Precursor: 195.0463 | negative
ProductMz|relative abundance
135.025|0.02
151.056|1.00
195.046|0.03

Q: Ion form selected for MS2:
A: [M-H]-
Q: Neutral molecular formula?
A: C10H9FO3
Q: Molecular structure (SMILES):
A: C1CC(C(=O)O)Oc2ccc(F)cc21
Q: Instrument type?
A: Orbitrap ID-X
Q: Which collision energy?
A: NCE 30%
